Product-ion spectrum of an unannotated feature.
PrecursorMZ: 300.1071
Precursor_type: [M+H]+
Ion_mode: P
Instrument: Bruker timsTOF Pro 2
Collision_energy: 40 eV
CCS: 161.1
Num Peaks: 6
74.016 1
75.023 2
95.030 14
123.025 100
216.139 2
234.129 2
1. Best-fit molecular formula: C14H18FNO3S
2. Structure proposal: CCCN(C(=O)c1ccccc1F)C1CCS(=O)(=O)C1
